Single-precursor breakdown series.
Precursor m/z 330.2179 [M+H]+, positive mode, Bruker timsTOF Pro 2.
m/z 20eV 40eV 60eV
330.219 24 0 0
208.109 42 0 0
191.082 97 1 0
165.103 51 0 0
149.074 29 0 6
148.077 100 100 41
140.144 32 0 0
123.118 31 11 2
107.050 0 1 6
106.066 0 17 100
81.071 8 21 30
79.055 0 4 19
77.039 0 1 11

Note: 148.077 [C9H10NO+] is the top peak at low CE, replaced by 106.066 [C7H8N+] once the energy is high.
{"fragments": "208.109 C10H14N3O2+; 191.082 C10H11N2O2+; 165.103 C9H13N2O+; 149.074 C8H9N2O+; 148.077 C9H10NO+; 140.144 C9H18N+; 123.118 C9H15+; 106.066 C7H8N+", "formula": "C19H27N3O2", "smiles": "CC(=O)Nc1cccc(CNC(=O)NC(C)C2CC3CCC2C3)c1"}
